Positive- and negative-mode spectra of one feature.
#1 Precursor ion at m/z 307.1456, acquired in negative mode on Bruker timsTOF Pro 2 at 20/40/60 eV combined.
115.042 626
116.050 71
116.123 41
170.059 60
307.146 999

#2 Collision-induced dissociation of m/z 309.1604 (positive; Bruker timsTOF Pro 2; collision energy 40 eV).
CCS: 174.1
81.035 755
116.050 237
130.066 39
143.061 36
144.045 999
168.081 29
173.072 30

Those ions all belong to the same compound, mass 308.1529 from 307.1456 as [M-H]-, 308.1531 from 309.1604 as [M+H]+.
Formula	C19H20N2O2
Fragments	from the [M-H]- precursor, 170.059 C11H8NO-, 116.050 C8H6N-, 115.042 C8H5N-
Smiles	O=C(c1ccc2cc[nH]c2c1)N(Cc1ccco1)C1CCCC1
Name	N-cyclopentyl-N-[(furan-2-yl)methyl]-1H-indole-6-carboxamide
